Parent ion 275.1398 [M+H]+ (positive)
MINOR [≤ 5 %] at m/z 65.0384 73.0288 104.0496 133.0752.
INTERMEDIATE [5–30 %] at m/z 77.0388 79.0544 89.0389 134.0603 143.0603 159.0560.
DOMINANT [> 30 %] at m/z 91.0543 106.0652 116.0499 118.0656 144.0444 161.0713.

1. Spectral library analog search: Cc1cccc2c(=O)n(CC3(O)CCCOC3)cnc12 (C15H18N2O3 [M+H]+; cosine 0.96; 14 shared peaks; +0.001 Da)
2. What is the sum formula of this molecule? C15H18N2O3
3. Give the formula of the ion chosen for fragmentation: C15H19N2O3+
4. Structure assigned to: propan-2-yl 3-(8-methyl-4-oxo-3,4-dihydroquinazolin-3-yl)propanoate
5. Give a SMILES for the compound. Cc1cccc2c(=O)n(CCC(=O)OC(C)C)cnc12
6. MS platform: Bruker timsTOF Pro 2
7. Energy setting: 60 eV
8. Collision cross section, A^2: 164.4
